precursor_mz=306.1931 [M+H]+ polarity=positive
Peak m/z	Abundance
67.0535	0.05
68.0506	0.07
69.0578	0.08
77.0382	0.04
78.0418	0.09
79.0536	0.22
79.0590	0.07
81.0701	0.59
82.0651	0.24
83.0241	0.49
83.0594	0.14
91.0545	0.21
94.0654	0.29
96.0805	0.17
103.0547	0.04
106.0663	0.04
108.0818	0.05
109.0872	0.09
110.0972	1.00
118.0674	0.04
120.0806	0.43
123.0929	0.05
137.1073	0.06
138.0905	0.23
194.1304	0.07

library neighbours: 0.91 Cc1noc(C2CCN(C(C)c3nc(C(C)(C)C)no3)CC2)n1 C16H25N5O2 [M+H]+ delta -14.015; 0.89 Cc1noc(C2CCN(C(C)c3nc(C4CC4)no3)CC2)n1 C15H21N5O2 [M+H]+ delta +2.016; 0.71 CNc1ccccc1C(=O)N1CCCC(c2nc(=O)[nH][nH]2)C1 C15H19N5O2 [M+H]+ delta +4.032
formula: C15H23N5O2
smiles: C1CN(C(C)c2nc(C(C)C)no2)CCC1c1nc(C)no1
instrument: Bruker timsTOF Pro 2
collision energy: 60 eV
ccs: 177.7
